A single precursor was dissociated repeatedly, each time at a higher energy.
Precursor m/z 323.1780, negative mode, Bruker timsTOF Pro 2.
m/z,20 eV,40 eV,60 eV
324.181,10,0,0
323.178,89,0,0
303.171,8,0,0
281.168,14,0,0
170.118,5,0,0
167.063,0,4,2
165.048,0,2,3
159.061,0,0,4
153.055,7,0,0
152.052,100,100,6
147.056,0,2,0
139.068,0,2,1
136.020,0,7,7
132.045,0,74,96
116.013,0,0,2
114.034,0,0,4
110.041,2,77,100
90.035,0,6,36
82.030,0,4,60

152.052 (C8H7FNO-) rules the low-energy spectrum, and 110.041 (C6H5FN-) rules the high-energy one.
Question: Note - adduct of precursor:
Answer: [M-H]-
Question: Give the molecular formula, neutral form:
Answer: C17H25FN2O3
Question: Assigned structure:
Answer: OC(C)(CCC(C)C)CNC(=O)c1cc(NC(C)=O)ccc1F
